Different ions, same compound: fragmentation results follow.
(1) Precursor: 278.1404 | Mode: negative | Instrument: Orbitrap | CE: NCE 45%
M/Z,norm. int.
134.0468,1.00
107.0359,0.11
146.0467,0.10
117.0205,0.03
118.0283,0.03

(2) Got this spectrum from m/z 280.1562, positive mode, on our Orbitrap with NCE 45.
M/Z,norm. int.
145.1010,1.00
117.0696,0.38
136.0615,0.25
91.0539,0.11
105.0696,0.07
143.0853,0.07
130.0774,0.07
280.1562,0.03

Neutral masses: 279.1477 from 278.1404 as [M-H]-; 279.1489 from 280.1562 as [M+H]+.
formula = C16H17N5
fragments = from the [M+H]+ precursor, 145.1010 C11H13+, 136.0615 C5H6N5+, 117.0696 C9H9+, 105.0696 C8H9+, 91.0539 C7H7+
smiles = c1ccc2c(c1)CCCC2CNc1ncnc2[nH]ncc12
